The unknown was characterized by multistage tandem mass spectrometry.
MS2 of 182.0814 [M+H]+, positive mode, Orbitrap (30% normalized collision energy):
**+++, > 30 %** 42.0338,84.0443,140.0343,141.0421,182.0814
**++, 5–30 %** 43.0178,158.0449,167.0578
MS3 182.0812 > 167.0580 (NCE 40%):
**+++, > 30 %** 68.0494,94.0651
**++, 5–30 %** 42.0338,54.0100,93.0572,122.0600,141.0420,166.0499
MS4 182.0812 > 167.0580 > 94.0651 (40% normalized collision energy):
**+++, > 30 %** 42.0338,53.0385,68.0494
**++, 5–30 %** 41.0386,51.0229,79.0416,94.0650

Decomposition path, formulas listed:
C9H12NO3+ -(CH3)-> C8H9NO3+ -(C2HO3)-> C6H8N+
Which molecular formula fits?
C9H11NO3
Which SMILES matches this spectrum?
Cc1nc(CC2CC2)oc1C(=O)O
